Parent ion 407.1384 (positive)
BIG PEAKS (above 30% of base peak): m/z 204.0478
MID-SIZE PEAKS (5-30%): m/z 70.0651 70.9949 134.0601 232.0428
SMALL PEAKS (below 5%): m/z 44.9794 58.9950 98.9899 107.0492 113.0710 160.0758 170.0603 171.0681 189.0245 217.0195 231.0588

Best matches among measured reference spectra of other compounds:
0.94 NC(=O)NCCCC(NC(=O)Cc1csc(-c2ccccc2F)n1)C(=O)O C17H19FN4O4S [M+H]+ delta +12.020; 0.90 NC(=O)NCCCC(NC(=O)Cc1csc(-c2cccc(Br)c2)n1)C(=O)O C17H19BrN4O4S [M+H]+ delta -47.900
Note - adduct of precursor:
[M+H]+
Identify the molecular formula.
C18H22N4O5S
Assign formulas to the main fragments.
232.0428 C12H10NO2S+, 204.0478 C11H10NOS+, 70.0651 C4H8N+
Structural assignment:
COc1ccccc1-c1nc(CC(=O)NC(CCCNC(N)=O)C(=O)O)cs1
Instrument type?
Orbitrap ID-X
Energy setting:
60% (normalized)
